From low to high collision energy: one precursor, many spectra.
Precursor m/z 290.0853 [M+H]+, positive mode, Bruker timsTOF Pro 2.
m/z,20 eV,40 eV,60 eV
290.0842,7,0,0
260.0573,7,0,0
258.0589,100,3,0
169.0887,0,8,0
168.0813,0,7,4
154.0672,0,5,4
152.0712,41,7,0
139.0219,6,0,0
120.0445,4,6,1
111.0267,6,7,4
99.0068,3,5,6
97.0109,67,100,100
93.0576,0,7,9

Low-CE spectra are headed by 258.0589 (C14H12NO2S+); high-CE spectra are headed by 97.0109 (C5H5S+).
Formula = C15H15NO3S
Smiles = COC(=O)c1cccc(NC(=O)CCc2cccs2)c1
